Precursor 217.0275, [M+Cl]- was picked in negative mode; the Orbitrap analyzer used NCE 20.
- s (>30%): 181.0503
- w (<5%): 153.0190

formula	C9H10O4
precursor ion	C9H10ClO4-
fragments	181.0503 C9H9O4-
class	Benzenoids > Benzene and substituted derivatives > Benzoic acids and derivatives
smiles	CCOC(=O)c1ccc(O)c(O)c1
name	Ethyl 3,4-dihydroxybenzoate
